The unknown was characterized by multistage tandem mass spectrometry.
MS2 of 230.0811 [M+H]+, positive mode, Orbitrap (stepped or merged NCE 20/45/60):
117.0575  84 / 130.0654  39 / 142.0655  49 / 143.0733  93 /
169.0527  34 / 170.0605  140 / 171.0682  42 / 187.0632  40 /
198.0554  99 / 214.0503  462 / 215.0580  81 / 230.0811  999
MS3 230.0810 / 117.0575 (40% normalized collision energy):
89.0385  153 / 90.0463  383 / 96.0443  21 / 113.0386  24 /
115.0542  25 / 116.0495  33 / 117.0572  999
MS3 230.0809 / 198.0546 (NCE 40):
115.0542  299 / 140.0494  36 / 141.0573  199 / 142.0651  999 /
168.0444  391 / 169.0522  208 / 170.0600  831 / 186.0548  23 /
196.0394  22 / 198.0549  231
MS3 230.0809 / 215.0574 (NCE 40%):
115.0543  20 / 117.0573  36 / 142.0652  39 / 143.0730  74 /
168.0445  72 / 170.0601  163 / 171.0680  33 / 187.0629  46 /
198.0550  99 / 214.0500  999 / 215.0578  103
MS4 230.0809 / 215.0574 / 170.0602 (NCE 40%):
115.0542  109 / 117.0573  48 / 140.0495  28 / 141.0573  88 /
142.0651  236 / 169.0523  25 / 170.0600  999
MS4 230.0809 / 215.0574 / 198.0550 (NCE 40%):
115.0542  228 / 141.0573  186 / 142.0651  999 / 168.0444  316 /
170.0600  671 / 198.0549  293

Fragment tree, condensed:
C13H12NO3+, minus CH4O gives C12H8NO2+
C13H12NO3+, minus CH3 gives C12H9NO3+, minus CHO2 gives C11H8NO+
C13H12NO3+, minus CH3 gives C12H9NO3+, minus HO gives C12H8NO2+
Which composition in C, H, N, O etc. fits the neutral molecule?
C13H11NO3
What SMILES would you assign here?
COc1ccc(C(=O)O)cc1-c1ccccn1
